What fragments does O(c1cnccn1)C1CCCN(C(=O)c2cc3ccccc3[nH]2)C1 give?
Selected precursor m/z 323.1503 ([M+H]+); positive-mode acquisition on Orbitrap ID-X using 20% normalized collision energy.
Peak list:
strong (>30%): 227.1179 [C14H15N2O+]
medium (5-30%): 84.0804 [C5H10N+] 144.0441 [C9H6NO+] 110.0596 [C6H8NO+] 130.0648
